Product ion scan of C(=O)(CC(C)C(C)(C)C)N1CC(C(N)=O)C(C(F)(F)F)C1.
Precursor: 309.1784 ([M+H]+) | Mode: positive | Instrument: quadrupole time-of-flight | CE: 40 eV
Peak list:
183.074:368 166.048:999 154.048:174 138.053:274 137.021:58 127.112:26 85.101:110
